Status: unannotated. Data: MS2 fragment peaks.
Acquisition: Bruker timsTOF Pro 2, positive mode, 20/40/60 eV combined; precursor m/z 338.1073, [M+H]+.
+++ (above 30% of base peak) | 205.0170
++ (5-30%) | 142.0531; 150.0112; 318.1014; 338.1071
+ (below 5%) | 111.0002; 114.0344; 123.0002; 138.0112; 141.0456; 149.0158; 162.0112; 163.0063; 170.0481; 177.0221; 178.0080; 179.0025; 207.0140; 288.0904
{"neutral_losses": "FH (hydrogen fluoride) to 318.1014", "formula": "C16H17ClFN3O2", "smiles": "O=C(c1cnn(-c2ccc(Cl)cc2)c1)N1CCCC(F)(CO)C1", "name": "{1-[1-(4-chlorophenyl)-1H-pyrazole-4-carbonyl]-3-fluoropiperidin-3-yl}methanol"}
